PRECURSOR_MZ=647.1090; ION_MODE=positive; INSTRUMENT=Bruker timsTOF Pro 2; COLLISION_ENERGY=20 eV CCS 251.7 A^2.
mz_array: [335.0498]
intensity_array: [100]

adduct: [2M+Na]+
neutral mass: 312.0602
formula: C13H16N2O3S2
